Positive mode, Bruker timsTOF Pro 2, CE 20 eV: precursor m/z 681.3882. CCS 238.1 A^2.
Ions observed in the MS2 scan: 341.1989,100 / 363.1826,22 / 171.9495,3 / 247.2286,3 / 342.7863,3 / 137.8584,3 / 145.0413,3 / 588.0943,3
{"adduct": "[2M+H]+", "neutral_mass": "340.1899", "formula": "C19H24N4O2", "fragments": "341.1989 C19H25N4O2+, 145.0413 C8H5N2O+", "smiles": "Cn1ccnc1C1CCCN(C(=O)c2cc(=O)[nH]c3c2CCCC3)C1"}
